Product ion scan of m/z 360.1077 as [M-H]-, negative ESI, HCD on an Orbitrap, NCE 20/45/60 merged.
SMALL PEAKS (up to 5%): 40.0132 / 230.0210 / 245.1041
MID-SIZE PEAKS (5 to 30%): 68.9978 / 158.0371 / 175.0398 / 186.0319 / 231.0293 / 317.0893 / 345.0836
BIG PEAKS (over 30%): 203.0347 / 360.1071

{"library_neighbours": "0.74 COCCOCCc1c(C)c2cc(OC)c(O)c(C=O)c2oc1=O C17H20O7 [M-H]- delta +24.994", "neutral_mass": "361.1162", "formula": "C18H19NO7", "fragments": "345.0836 C17H15NO7-; 317.0893 C16H15NO6-; 203.0347 C11H7O4-", "smiles": "COc1cc2c(C)c(CC(=O)N3CCOCC3)c(=O)oc2c(C=O)c1O"}
